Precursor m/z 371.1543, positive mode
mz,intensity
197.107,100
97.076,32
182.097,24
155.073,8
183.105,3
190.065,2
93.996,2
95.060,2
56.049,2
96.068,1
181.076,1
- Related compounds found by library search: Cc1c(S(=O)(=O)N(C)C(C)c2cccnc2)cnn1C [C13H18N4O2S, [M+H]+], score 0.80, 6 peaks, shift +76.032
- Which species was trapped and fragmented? [M+H]+
- Which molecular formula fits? C19H22N4O2S
- Write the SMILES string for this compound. Cc1cnn(C)c1S(=O)(=O)N(C)C(C)c1cccc(-c2ccncc2)c1
- MS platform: Orbitrap ID-X
- Which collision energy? NCE 60
